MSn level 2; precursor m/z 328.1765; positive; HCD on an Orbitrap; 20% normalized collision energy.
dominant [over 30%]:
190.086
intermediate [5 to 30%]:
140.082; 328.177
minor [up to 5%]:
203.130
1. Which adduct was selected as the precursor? [M+H]+
2. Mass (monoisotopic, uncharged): 327.1695
3. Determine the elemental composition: C17H21N5O2
4. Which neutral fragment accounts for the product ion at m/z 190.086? C6H10N4
5. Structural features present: amide, aniline nitrogen, benzene ring, morpholine
6. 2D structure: O=C(c1ccc(N2CCOCC2)cc1)N1CC(Cn2ccnn2)C1
